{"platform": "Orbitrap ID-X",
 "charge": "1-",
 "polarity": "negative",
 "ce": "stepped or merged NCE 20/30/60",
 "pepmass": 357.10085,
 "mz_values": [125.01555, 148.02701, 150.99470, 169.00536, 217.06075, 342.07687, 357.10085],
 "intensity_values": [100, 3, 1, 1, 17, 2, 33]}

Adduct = [M-H]-
Neutral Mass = 358.1084
Candidate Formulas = C19H19ClN2O3 (-0.8 ppm), C13H14N10OS (+2.4 ppm), C20H14N4O3 (+4.3 ppm), C13H23FO8S (-4.6 ppm); 50 CHNOPSFCl formulas within 5 ppm
Formula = C19H19ClN2O3
Fragments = 217.06075 C11H9N2O3-, 125.01555 C7H6Cl-
Groups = amide, lactam, methoxy, benzene ring, aryl chloride
Smiles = c1(OC)ccc(NC(=O)Cc2ccc(Cl)cc2)cc1N1CCCC1=O
Name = 2-(4-chlorophenyl)-N-[4-methoxy-3-(2-oxopyrrolidin-1-yl)phenyl]acetamide
